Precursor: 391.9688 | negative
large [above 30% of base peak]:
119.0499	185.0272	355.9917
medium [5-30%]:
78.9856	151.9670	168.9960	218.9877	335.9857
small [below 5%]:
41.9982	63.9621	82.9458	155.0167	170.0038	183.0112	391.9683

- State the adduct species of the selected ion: [M+Cl]-
- what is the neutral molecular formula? C12H14Cl2FNO4S
- Precursor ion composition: C12H14Cl3FNO4S-
- Assign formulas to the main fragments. 355.9917 C12H13Cl2FNO4S-; 335.9857 C12H12Cl2NO4S-; 185.0272 C8H9O3S-; 168.9960 C7H5O3S-; 78.9856 CH3O2S-
- Based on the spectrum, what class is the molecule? Benzenesulfonyl compounds
- Structure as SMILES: C(=O)(NC(CF)C(O)c1ccc(S(C)(=O)=O)cc1)C(Cl)Cl
- Proper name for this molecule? Florfenicol
- MS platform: Orbitrap ID-X, MSn scans merged into one pseudo-MS2
- Energy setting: merged NCE 15/20/40/60
